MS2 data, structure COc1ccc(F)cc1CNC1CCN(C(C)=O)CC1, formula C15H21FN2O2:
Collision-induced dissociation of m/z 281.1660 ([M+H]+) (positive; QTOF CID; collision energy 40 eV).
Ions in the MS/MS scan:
strong (>30%): 109.0453 [C7H6F+] 139.0557 [C8H8FO+]
medium (5-30%): 83.0297 [C5H4F+] 111.0609 [C7H8F+]
weak (<5%): 91.0548 137.0504
Collision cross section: 165.1
